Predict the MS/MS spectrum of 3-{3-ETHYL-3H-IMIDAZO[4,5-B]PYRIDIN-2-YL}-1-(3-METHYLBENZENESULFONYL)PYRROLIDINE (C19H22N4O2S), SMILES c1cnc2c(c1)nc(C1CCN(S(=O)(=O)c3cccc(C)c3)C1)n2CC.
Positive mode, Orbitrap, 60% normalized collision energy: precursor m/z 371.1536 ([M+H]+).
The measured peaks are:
MAJOR | 146.0712 [C8H8N3+] 172.0869 [C10H10N3+] 174.1026 [C10H12N3+]
MODERATE | 91.0541 [C7H7+] 109.0646 120.0555 [C6H6N3+] 133.0634 [C7H7N3+] 148.0868 [C8H10N3+] 160.0869 [C9H10N3+] 161.0948 [C9H11N3+] 173.0948 [C10H11N3+] 187.0978 [C10H11N4+]
